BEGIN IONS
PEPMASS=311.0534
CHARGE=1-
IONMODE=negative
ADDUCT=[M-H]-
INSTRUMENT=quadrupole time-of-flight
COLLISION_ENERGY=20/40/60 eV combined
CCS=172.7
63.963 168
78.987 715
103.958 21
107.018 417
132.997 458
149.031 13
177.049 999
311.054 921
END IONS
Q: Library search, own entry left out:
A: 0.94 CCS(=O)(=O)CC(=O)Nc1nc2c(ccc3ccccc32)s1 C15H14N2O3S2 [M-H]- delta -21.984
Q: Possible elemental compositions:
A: C6H13F4N4O4P (-1.2 ppm), C13H16N2O3S2 (+1.4 ppm), C11H17ClO8 (-1.7 ppm); 74 CHNOPSFCl formulas within 10 ppm
Q: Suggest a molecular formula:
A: C13H16N2O3S2
Q: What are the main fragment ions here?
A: 177.049 C9H9N2S-; 132.997 C4H5O3S-; 78.987 CH3O2S-
Q: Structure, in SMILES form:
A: CCS(=O)(=O)CC(=O)Nc1nc2c(C)ccc(C)c2s1
